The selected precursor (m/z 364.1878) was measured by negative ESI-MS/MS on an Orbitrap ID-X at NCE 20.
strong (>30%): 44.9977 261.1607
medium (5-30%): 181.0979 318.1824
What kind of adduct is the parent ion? [M+HCOO]-. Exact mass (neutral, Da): 319.1896. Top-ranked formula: C17H25N3O3. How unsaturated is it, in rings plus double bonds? 7. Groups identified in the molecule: amide, pyridine. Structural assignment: CCc1cc(C(=O)N(CC(=O)NC)CC2CCC2)cn(C)c1=O. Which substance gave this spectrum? 2-[N-(cyclobutylmethyl)-1-(5-ethyl-1-methyl-6-oxo-1,6-dihydropyridin-3-yl)formamido]-N-methylacetamide.
